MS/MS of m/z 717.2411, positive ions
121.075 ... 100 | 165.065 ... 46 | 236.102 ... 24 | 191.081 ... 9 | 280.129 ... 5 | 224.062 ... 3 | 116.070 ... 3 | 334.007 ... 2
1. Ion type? [M]+
2. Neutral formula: C35H35F2N8O5S+
3. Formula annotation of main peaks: 165.065 C8H9N2O2+, 121.075 C7H9N2+
4. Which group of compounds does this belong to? Carboxylic acids and derivatives / Amino acids, peptides, and analogues
5. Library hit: Isavuconazonium
6. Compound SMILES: CNCC(=O)OCc1cccnc1N(C)C(=O)OC(C)[n+]1cnn(CC(O)(c2cc(F)ccc2F)C(C)c2nc(-c3ccc(C#N)cc3)cs2)c1
7. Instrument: Orbitrap ID-X
8. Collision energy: 20% (normalized)
